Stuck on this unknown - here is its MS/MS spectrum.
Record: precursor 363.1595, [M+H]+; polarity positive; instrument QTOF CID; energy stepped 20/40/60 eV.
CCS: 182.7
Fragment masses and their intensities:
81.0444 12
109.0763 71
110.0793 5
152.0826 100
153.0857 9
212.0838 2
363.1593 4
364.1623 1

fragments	152.0826 C7H10N3O+, 109.0763 C6H9N2+, 81.0444 C4H5N2+
formula	C18H23ClN4O2
groups	urea; benzene ring; morpholine; imidazole; aryl chloride
smiles	CCn1ccnc1CNC(=O)N1CCOC(c2cccc(Cl)c2)C1C
